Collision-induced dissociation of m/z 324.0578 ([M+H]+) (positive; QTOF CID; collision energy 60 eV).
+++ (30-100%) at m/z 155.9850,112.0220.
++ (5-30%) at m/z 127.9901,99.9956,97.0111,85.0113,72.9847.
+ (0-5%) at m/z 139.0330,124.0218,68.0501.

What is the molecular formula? C14H14ClN3O2S. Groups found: amide; pyridine; thiazole; aryl chloride. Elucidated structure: CCOc1ncc(C(=O)N2CCc3ncsc3C2)cc1Cl.
